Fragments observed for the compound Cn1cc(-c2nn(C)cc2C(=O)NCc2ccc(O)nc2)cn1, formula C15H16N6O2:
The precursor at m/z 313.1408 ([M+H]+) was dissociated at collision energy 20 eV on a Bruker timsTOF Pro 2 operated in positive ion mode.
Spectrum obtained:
108.0453 4 C6H6NO+
189.0778 42 C9H9N4O+
206.1043 60 C9H12N5O+
218.1040 5 C10H12N5O+
313.1418 100 C15H17N6O2+
